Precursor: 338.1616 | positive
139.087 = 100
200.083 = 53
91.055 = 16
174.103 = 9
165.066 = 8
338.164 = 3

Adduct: [M+H]+
Candidate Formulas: C18H19N5O2 (+1.3 ppm), C13H25FN3O4P (-7.0 ppm), C18H24FNO2S (+9.3 ppm); 38 CHNOPSFCl formulas within 10 ppm
Formula: C18H19N5O2
Groups: urea, benzene ring, pyridine, pyrazole
Smiles: Cc1ccn(C)c(=O)c1NC(=O)Nc1ccn(Cc2ccccc2)n1
Instrument: Bruker timsTOF Pro 2
Collision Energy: 20 eV
Ccs: 176.2
